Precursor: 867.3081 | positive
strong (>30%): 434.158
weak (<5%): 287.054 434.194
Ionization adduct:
[2M+H]+
Theoretical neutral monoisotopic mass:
433.1494
MolecularFormula:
C21H27N3O3S2
2D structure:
CC1Cc2ccccc2CN1S(=O)(=O)c1ccsc1C(=O)NCC1CCCCN1
Instrument:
Bruker timsTOF Pro 2
Collision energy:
40 eV
CCS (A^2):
279.3
